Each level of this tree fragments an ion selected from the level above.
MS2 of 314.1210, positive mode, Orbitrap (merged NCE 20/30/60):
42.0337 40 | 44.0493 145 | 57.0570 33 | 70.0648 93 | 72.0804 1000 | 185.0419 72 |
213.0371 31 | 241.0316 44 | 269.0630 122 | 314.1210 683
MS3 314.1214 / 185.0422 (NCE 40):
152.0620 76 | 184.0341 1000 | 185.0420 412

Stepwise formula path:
C18H20NO2S+, minus C6H11NO2 gives C12H9S+
ADDUCT: [M+H]+
FORMULA: C18H19NO2S
NAME: 7-[2-(dimethylamino)ethoxy]dibenzo[b,f]thiepin-10(11H)-one
SMILES: CN(C)CCOc1ccc2c(c1)Sc1ccccc1CC2=O
